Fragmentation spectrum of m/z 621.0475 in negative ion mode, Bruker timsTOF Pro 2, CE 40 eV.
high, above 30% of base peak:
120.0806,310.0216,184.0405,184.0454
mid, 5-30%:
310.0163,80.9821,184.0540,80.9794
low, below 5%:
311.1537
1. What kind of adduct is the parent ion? [2M-H]-
2. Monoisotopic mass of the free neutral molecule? 311.0286
3. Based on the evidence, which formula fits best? C13H13NO4S2
4. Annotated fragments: 310.0216 C13H12NO4S2-; 120.0806 C8H10N-; 80.9794 C4HS-
5. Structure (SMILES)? Cc1cccc(NS(=O)(=O)c2cc(C(=O)O)cs2)c1C
6. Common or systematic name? 5-[(2,3-dimethylphenyl)sulfamoyl]thiophene-3-carboxylic acid
